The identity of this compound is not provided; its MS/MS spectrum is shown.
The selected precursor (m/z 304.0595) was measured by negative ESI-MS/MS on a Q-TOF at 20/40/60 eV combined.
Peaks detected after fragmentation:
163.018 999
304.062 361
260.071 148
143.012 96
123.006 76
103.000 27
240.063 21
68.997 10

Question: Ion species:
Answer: [M-H]-
Question: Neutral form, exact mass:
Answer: 305.0675
Question: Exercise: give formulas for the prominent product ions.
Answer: 260.071 C12H10F4NO-; 163.018 C7H3F4-; 143.012 C7H2F3-; 123.006 C7HF2-
Question: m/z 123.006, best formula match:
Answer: C7HF2-
Question: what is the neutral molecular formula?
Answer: C13H11F4NO3
Question: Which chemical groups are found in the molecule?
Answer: carboxylic acid; amide; benzene ring; pyrrolidine; trifluoromethyl; aryl fluoride
Question: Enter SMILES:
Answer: C(F)(F)(F)c1cc(F)ccc1C(=O)N1CCC(C(=O)O)C1
